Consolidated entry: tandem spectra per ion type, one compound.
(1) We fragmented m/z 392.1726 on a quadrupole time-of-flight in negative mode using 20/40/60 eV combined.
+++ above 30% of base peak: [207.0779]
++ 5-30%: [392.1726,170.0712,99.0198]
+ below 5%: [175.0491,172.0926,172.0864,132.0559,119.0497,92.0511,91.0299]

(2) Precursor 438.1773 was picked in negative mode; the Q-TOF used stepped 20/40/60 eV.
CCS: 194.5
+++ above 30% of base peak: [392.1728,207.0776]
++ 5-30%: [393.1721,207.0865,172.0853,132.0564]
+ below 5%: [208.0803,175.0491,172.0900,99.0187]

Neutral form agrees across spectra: 393.1799 from 392.1726 as [M-H]-, 393.1791 from 438.1773 as [M+HCOO]-.
formula	C21H23N5O3
fragments	from the [M-H]- precursor, 207.0779 C10H11N2O3-, 172.0864 C10H10N3-, 170.0712 C10H8N3-, 99.0198 C3H3N2O2-
smiles	COc1ccccc1C(=O)NCC(=O)N1CCCC(c2nnc3ccccn23)C1
